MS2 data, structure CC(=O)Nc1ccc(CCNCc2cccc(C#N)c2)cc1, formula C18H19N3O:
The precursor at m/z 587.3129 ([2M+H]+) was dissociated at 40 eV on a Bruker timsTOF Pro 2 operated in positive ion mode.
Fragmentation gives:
Large, over 30%: 162.092,294.161
Medium, 5 to 30%: 120.082,252.151,277.136
Small, up to 5%: 121.065,252.163
CCS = 231.9
